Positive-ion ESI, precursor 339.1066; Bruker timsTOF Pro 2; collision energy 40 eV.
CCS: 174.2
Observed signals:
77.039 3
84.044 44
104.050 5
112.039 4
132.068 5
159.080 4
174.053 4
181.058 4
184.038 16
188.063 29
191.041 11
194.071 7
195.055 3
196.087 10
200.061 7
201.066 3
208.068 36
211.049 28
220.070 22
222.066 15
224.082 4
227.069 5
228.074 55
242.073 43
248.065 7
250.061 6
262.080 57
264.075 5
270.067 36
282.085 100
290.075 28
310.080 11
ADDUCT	[M+H]+
FORMULA	C15H13F3N4O2
SMILES	O=C1CC(C(=O)Nc2cnn(-c3ccccc3)c2C(F)(F)F)CN1
